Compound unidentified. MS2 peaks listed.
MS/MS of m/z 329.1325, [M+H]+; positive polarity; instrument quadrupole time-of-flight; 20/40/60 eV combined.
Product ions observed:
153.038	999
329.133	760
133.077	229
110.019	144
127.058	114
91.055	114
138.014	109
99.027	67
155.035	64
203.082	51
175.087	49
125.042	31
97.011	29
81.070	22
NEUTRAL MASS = 328.1245
PRECURSOR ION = C18H21N2O2S+
FRAGMENTS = 203.082 C11H11N2O2+, 153.038 C8H9OS+, 138.014 C7H6OS+, 133.077 C8H9N2+, 127.058 C7H11S+, 110.019 C6H6S+, 99.027 C5H7S+, 91.055 C7H7+
DIAGNOSTIC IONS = 91.055 = benzyl/tropylium
FORMULA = C18H20N2O2S
RDBE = 10
GROUPS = amide, benzene ring, thiophene
SMILES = CCc1sc(C(=O)Nc2ccc3c(c2)CCN3C(C)=O)cc1C
